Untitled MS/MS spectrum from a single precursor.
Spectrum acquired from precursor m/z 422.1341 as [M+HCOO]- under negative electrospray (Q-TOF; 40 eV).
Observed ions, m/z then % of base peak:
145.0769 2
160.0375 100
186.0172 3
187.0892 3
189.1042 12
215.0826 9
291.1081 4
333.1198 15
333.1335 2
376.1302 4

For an [M+HCOO]- ion, the uncharged species has mass 422.1341 - 44.9982 = 377.1359 Da.
Tolerance 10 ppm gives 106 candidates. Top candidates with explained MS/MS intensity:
C12H18F3N9S +0.3 ppm, 100%
C14H16FN9O3 -0.3 ppm, 100%
C22H20FN3S -0.8 ppm, 100%
C19H18F3N3O2 +2.1 ppm, 100%
C17H15N9O2 +2.7 ppm, 100%
Fragment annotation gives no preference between C19H18F3N3O2 and C17H15N9O2; C19H18F3N3O2 is the formula (+2.1 ppm, RDBE 11).
Observed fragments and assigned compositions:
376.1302 C19H17F3N3O2-, loss of formic acid from the adduct (CH2O2)
215.0826 C12H11N2O2-, loss of C8H8F3NO2
160.0375 C7H5F3N-, loss of C13H14N2O4
Each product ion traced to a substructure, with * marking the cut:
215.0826 *C(=O)N1CCc2c(cccc2NC(C)=O)C1
160.0375 *Nc1ccc(C(F)(F)F)cc1
Hence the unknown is CC(=O)Nc1cccc2c1CCN(C(=O)Nc1ccc(C(F)(F)F)cc1)C2, corresponding to C19H18F3N3O2.
